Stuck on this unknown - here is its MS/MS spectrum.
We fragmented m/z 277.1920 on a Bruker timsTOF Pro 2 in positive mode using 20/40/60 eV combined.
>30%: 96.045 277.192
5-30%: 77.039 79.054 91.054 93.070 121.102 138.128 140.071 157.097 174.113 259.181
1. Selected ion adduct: [M+H]+
2. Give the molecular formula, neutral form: C16H24N2O2
3. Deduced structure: O=C1CCC(CC(=O)NCC2CC3C=CC2CC3)CN1
